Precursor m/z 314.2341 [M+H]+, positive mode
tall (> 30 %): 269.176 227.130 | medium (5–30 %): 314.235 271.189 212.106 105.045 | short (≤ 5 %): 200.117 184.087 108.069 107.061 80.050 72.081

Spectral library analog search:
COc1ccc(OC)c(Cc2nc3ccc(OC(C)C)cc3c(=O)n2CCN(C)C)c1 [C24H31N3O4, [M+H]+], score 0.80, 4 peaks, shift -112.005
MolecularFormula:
C18H27N5
Which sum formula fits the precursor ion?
C18H28N5+
Connectivity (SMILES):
c1(-c2nc(CC)cc(N(CCN(C)C)C(C)C)n2)ccncc1
Which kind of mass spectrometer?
Bruker timsTOF Pro 2
Collision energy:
stepped 20/40/60 eV
Collision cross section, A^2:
178.9
